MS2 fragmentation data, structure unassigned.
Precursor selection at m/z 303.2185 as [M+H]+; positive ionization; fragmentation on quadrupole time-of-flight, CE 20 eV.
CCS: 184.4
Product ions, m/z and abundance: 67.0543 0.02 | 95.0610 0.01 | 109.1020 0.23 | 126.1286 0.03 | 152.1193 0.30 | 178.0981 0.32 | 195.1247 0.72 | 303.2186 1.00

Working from [M+H]+: M = 303.2185 - 1.0073 = 302.2112 Da.
We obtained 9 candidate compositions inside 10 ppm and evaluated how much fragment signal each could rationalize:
C17H26N4O +1.9 ppm, 100%
C14H27FN4O2 -1.9 ppm, 36%
C17H34S2 +3.4 ppm, 59%
C12H26F4N4 +6.2 ppm, 44%
C10H23FN10 +7.0 ppm, 36%
Alternative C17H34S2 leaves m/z 178.0981 unexplained; C17H26N4O annotates it as C9H12N3O+.
Top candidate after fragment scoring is C17H26N4O at +1.9 ppm with RDBE 7.
Explained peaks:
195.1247 C9H15N4O+, loss of C8H12
178.0981 C9H12N3O+, loss of C8H15N
152.1193 C8H14N3+, loss of C9H13NO
109.1020 C8H13+, loss of C9H14N4O
Likely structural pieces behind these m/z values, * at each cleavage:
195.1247 *NC(=O)Nc1cc(CN(C)C)ccn1
178.0981 *C(=O)Nc1cc(CN(C)C)ccn1
152.1193 *Nc1cc(CN(C)C)ccn1
109.1020 *C1CCCC2(CC2)C1
The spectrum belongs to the C17H26N4O compound CN(C)Cc1ccnc(NC(=O)NC2CCCC3(CC3)C2)c1.
